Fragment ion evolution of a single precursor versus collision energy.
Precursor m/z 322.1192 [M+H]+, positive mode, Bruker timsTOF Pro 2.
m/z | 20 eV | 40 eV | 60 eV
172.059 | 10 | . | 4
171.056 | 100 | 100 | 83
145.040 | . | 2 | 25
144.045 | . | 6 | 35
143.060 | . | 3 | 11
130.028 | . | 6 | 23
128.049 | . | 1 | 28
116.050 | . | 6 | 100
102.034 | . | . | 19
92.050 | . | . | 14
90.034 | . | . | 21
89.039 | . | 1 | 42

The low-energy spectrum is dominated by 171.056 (C10H7N2O+), the high-energy spectrum by 116.050 (C8H6N+).
- Base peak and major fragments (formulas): 171.056 C10H7N2O+; 144.045 C9H6NO+; 143.060 C9H7N2+; 130.028 C8H4NO+; 128.049 C9H6N+; 116.050 C8H6N+; 102.034 C7H4N+; 92.050 C6H6N+
- State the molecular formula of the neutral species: C18H15N3O3
- Name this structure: 4-methyl-3-[2-(1H-pyrazol-1-yl)benzamido]benzoic acid
- Connectivity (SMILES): c1(-n2cccn2)ccccc1C(=O)Nc1cc(C(=O)O)ccc1C
